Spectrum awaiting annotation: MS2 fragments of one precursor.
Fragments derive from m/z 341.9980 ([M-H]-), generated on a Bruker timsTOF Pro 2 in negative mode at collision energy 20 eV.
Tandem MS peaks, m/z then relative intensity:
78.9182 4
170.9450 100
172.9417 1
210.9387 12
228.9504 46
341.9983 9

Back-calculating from [M-H]-, 341.9980 + 1.0073 yields a neutral mass of 343.0053 Da.
Allowing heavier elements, C13H14BrNO5 fits at -0.8 ppm (RDBE 7).
Observed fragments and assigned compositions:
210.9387 C8H4BrO2-, loss of C5H9NO3
170.9450 C6H4BrO-, loss of C7H9NO4
78.9182 Br-, loss of C13H13NO5; bromide
Pieces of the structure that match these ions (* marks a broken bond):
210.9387 *C(=O)COc1cccc(Br)c1
170.9450 *Oc1cccc(Br)c1
Confirmed: C1OCCN(C(=O)COc2cccc(Br)c2)C1C(=O)O (C13H14BrNO5).
